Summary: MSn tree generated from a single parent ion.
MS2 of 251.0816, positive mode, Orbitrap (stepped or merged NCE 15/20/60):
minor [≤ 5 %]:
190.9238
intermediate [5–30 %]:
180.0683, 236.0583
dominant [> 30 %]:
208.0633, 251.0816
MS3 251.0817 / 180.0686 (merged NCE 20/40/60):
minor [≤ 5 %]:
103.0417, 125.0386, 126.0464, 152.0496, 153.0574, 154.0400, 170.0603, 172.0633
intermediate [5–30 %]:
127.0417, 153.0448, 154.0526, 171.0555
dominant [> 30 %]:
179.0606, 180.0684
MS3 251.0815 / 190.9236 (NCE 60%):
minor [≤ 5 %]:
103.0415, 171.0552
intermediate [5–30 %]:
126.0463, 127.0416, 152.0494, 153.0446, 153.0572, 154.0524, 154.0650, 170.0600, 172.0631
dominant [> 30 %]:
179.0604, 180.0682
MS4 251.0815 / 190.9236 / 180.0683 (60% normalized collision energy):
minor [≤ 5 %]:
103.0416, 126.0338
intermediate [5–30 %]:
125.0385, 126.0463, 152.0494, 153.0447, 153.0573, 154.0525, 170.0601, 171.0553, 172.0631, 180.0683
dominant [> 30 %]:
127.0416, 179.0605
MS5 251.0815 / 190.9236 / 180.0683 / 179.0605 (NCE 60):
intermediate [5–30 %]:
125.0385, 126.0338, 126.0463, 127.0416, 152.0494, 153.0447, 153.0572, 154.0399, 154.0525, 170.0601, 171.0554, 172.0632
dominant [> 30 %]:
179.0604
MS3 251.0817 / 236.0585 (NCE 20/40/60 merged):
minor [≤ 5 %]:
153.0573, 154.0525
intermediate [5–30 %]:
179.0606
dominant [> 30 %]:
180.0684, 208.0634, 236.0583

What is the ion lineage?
C15H11N2O2+, minus CH3 gives C14H8N2O2+
Q: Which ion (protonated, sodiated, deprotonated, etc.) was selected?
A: [M+H]+
Q: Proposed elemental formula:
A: C15H10N2O2
Q: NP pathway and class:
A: Alkaloids; Tryptophan alkaloids; Carboline alkaloids
Q: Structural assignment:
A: COc1ccc2c3ccnc4ccc(=O)n(c2c1)c43
Q: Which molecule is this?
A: 9-Methoxycanthin-6-one
Q: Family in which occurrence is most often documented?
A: Simaroubaceae
